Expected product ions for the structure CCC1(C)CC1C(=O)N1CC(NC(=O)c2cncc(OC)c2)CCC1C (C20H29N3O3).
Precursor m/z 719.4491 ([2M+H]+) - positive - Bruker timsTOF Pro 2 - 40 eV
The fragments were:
#mass	int	annotation
250.1536	1000	C13H20N3O2+
111.0826	95
251.1636	73
133.0868	64
98.0979	40	C6H12N+
Collision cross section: 274.8
